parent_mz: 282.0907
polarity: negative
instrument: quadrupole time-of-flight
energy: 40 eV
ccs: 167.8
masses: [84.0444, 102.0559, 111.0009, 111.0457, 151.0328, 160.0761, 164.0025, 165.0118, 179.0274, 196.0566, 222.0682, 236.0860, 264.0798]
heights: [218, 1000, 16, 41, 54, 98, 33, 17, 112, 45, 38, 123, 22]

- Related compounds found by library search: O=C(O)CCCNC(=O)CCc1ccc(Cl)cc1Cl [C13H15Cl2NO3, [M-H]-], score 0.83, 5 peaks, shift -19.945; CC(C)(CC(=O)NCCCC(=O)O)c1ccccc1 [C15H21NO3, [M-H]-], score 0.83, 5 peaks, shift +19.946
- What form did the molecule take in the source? [M-H]-
- Neutral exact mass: 283.0975
- Which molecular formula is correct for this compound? C14H18ClNO3
- What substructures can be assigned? carboxylic acid, amide, benzene ring, aryl chloride
- Identify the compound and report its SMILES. CC(Cc1cccc(Cl)c1)C(=O)NCCCC(=O)O
